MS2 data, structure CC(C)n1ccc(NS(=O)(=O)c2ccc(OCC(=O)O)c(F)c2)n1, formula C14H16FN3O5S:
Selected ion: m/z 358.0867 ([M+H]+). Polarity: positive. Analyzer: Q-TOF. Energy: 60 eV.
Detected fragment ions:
75.023 (12), 82.041 (44), 83.048 (100), 93.014 (15), 95.029 (41), 97.045 (10), 110.071 (14), 112.032 (14), 123.025 (31), 125.040 (10), 127.020 (42), 136.044 (19), 149.051 (36), 158.992 (42), 162.047 (12), 163.055 (11), 164.039 (22), 165.046 (50), 190.042 (22), 191.049 (54)
Ion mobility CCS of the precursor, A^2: 182.4
